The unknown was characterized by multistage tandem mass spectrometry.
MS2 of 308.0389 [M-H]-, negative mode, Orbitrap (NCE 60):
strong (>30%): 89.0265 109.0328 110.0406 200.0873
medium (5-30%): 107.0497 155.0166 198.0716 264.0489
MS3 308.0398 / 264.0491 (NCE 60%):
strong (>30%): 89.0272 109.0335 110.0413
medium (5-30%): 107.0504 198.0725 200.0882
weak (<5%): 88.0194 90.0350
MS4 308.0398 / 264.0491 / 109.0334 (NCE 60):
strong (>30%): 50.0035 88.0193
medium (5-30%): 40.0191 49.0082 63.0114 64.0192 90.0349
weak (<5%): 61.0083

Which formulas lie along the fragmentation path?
C14H11FNO4S-, minus CO2 gives C13H11FNO2S-
formula	C14H12FNO4S
smiles	c1(C)cccc(S(=O)(=O)Nc2ccc(C(=O)O)c(F)c2)c1
